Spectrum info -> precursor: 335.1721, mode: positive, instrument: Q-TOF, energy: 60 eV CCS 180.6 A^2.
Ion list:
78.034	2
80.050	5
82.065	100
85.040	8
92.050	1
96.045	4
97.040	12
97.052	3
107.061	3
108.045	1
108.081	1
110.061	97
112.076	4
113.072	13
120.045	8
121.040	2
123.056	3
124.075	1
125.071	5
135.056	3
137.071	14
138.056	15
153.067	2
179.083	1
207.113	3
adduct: [M+H]+
neutral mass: 334.1641
precursor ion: C16H23N4O4+
fragments: 138.056 C7H8NO2+, 137.071 C7H9N2O+, 120.045 C7H6NO+, 113.072 C5H9N2O+, 110.061 C6H8NO+, 97.040 C4H5N2O+, 85.040 C3H5N2O+, 82.065 C5H8N+
formula: C16H22N4O4
rdbe: 8
groups: amide; pyrazole
smiles: CCc1nc(C)c(C(=O)NC2COCC2Oc2cnn(CC)c2)o1
